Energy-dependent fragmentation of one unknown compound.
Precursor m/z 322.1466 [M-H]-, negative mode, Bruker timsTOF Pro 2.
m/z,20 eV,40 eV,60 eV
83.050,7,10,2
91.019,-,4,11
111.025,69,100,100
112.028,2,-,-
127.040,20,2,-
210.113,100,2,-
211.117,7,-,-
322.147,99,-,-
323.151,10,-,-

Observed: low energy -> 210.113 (C11H16NO3-) base peak; high energy -> 111.025 (C6H4FO-) base peak.
Q: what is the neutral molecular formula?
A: C17H22FNO4
Q: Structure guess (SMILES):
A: OC(=O)CC(C)CC(=O)N1CCC(Oc2ccc(F)cc2)CC1
